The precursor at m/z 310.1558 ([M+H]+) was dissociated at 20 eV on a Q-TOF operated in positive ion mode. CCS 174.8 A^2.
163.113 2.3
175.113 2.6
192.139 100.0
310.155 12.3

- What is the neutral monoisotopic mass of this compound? 309.1477
- What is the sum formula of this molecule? C18H19N3O2
- Main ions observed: 192.139 C12H18NO+
- Number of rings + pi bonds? 11
- SMILES: COc1ccc2c(c1)C(C)CN(C(=O)c1cc(C#N)c[nH]1)CC2
